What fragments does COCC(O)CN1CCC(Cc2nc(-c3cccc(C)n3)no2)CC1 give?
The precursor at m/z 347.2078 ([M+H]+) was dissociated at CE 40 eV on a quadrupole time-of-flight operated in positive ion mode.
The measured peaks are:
83.049: 10 = C5H7O+
92.049: 13 = C6H6N+
94.065: 7 = C6H8N+
96.081: 28 = C6H10N+
122.097: 21 = C8H12N+
134.071: 42 = C7H8N3+
138.092: 15 = C8H12NO+
170.118: 100 = C9H16NO2+
182.118: 10
214.144: 18
228.113: 10 = C13H14N3O+
271.156: 9 = C15H19N4O+
